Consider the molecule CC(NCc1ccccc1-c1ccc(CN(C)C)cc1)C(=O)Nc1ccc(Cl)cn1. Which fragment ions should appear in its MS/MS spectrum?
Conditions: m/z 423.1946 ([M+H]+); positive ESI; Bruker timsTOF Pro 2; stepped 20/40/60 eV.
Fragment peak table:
strong (>30%): 179.086
medium (5-30%): 423.195 222.128 181.100 178.078 166.078
weak (<5%): 378.137 267.185 183.032 165.070
